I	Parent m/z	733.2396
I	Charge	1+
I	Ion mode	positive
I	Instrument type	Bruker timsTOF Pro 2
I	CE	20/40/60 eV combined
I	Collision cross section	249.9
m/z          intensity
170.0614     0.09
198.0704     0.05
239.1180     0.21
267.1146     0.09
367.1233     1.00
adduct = [2M+H]+
formula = C19H18N4O2S
smiles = O=C(Nc1nccs1)C1CCCN1C(=O)Cc1cnc2ccccc2c1
